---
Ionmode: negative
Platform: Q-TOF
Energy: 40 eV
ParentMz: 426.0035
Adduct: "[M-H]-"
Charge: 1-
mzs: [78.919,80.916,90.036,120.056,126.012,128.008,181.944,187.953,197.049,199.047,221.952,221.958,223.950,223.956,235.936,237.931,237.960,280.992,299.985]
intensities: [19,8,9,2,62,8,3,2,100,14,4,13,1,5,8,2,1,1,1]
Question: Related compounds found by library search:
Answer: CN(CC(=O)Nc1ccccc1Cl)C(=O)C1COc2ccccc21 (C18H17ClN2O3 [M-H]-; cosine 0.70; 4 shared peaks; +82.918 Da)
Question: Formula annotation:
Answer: C17H16BrClFN3O2
Question: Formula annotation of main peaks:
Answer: 197.049 C9H10ClN2O-; 126.012 C6H5ClN-; 78.919 Br-
Question: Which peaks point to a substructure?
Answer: 78.919 = bromide
Question: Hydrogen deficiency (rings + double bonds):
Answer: 10
Question: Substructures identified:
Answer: amide, aniline nitrogen, benzene ring, aryl fluoride, aryl chloride, aryl bromide
Question: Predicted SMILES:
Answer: CN(CC(=O)Nc1ccccc1Cl)C(=O)CNc1ccc(Br)cc1F
Question: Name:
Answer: 2-[(4-bromo-2-fluorophenyl)amino]-N-{[(2-chlorophenyl)carbamoyl]methyl}-N-methylacetamide
